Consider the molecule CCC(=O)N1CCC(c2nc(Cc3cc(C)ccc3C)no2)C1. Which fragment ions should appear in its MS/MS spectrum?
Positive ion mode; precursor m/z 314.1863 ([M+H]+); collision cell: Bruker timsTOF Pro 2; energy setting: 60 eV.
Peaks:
- 77.0392;13
- 91.0550;61
- 103.0548;14
- 104.0625;19
- 117.0708;21
- 119.0866;100
- 146.0849;54
